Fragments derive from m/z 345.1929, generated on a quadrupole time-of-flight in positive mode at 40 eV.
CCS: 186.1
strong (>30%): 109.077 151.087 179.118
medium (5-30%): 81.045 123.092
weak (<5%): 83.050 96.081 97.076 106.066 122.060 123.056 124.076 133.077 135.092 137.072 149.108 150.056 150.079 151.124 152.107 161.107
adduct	[M+H]+
fragments	179.118 C10H15N2O+; 151.087 C8H11N2O+; 123.092 C7H11N2+; 109.077 C6H9N2+; 81.045 C4H5N2+
formula	C18H24N4O3
rdbe	9
groups	amide; pyrazole
smiles	CCn1cc(C2OCCCC2NC(=O)c2noc3c2CCCC3)cn1
name	rac-N-[(2R,3S)-2-(1-ethyl-1H-pyrazol-4-yl)oxan-3-yl]-4,5,6,7-tetrahydro-1,2-benzoxazole-3-carboxamide
